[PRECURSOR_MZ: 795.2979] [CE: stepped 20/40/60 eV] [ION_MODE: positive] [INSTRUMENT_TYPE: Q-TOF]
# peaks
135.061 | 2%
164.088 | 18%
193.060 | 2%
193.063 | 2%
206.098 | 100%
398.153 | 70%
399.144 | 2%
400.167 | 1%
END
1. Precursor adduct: [2M+H]+
2. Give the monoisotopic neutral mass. 397.1438
3. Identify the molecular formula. C21H20FN3O4
4. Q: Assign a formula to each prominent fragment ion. 164.088 C10H11FN+
5. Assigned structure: CC(=O)N1CCC(NC(=O)c2cccc3c2oc(=O)n3C)c2ccc(F)cc2C1
